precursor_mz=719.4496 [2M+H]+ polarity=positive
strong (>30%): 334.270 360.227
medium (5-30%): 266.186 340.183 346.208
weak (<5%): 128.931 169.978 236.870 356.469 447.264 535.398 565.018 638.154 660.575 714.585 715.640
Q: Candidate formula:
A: C20H29N3O3
Q: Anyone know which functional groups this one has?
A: amide, tertiary amine, benzene ring, piperidine
Q: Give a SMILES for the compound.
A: C(=O)(c1cccc(CN2CCC(C3OCCC3C(N)=O)CC2)c1)N(C)C
Q: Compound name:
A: (2R,3S)-2-(1-{[3-(dimethylcarbamoyl)phenyl]methyl}piperidin-4-yl)oxolane-3-carboxamide
Q: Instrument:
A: Bruker timsTOF Pro 2
Q: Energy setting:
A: 20 eV
Q: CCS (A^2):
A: 254.1
